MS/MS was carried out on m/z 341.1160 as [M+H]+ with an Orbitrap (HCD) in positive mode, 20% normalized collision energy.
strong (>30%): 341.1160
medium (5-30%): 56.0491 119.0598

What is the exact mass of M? 340.1091. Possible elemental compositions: C10H18ClF5N4O (-0.6 ppm), C10H21ClN6O3S (+0.8 ppm), C18H17ClN4O (-1.1 ppm), C11H14ClFN10 (+3.5 ppm), C14H23F2O3PS (+4.0 ppm); 39 CHNOPSFCl formulas within 5 ppm. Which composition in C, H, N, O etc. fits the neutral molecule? C18H17ClN4O. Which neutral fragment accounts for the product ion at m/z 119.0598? C11H11ClN2O. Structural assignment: C1C(n2cnc3ccccc32)CN1C(=O)NCc1ccc(Cl)cc1.
